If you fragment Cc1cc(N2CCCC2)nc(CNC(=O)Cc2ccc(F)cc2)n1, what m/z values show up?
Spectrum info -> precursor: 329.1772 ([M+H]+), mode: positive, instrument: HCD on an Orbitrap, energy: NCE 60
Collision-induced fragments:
70.065 100 C4H8N+
193.145 92 C10H17N4+
109.045 44 C7H6F+
177.126 33 C10H15N3+
164.118 19 C9H14N3+
107.060 19 C6H7N2+
176.118 17 C10H14N3+
149.095 9 C8H11N3+
66.034 6
148.087 3 C8H10N3+
135.092 2
